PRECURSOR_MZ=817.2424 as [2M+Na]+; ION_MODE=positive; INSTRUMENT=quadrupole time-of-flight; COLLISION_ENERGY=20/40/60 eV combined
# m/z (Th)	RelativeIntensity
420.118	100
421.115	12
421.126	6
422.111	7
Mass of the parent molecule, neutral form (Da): 397.1283
Q: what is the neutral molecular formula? C21H23N3OS2
Parent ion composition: C42H46N6NaO2S4+
Annotate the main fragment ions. 420.118 C21H23N3NaOS2+
